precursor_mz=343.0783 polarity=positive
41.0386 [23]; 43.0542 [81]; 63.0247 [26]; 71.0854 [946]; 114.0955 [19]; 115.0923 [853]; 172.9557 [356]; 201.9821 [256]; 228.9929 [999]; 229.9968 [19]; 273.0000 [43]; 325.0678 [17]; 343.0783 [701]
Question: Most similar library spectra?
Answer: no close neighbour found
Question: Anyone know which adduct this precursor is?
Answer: [M+H-H2O]+
Question: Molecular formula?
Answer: C14H19BCl2N2O4
Question: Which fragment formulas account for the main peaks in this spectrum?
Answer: 273.0000 C9H8BCl2N2O3+; 228.9929 C9H7Cl2N2O+; 201.9821 C8H6Cl2NO+; 172.9557 C7H3Cl2O+; 115.0923 C5H12BO2+; 71.0854 C5H11+; 43.0542 C3H7+
Question: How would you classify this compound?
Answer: Benzenoids > Benzene and substituted derivatives > Benzoic acids and derivatives
Question: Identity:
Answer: Ixazomib
Question: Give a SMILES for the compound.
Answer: CC(C)CC(NC(=O)CNC(=O)c1cc(Cl)ccc1Cl)B(O)O
Question: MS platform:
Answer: Orbitrap ID-X
Question: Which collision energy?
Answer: 20% (normalized)
